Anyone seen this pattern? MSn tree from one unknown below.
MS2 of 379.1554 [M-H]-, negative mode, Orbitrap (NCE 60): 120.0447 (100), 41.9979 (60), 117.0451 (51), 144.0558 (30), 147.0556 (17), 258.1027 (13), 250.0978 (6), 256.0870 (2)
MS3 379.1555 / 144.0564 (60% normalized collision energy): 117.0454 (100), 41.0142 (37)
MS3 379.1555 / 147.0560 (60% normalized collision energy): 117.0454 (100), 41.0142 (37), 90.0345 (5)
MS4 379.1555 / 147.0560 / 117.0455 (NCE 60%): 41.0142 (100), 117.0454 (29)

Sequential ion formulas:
C24H19N4O-, minus C16H13NO gives C8H6N3-
FORMULA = C24H20N4O
SMILES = O=C(NC(Cc1c[nH]c2ccccc12)c1nc2ccccc2[nH]1)c1ccccc1
